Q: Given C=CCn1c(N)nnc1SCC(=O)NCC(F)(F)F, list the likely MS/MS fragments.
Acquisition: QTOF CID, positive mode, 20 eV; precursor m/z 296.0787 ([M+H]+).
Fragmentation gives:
155.0389[0.02] C5H7N4S+,169.0548[0.39],197.0498[0.96] C7H9N4OS+,199.0464[0.06],296.0791[1.00] C9H13F3N5OS+
